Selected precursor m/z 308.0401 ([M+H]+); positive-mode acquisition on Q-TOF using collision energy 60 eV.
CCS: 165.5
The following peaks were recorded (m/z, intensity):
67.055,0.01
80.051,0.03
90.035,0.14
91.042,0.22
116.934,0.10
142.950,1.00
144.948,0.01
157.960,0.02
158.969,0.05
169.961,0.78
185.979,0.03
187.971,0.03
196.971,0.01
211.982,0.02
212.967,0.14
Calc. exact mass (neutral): 307.0320
Determine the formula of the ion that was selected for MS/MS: C13H15BrN3O+
Fragment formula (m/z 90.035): C6H4N+
Which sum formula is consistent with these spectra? C13H14BrN3O
Inferred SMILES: Cc1nc(NC(=O)C2(C#N)CCCC2)ccc1Br
